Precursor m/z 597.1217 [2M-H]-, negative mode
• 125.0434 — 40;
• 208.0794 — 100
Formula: C13H17NO3S2
Fragments: 208.0794 C11H14NOS-, 125.0434 C7H9S-
Smiles: c1(CC)sc(C(=O)NC2(C(=O)O)CCSC2)cc1C
Instrument: Bruker timsTOF Pro 2
Collision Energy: 60 eV
Ccs: 239.4
